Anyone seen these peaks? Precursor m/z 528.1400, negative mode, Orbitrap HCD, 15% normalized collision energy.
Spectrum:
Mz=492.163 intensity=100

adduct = [M+Cl]-
formula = C23H31N3O5S2
fragments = 492.163 C23H30N3O5S2-
groups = amide, sulfonamide, benzene ring, piperidine
smiles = CCN(CC)S(=O)(=O)c1ccc(NC(=O)c2cccc(S(=O)(=O)N3CCC(C)CC3)c2)cc1
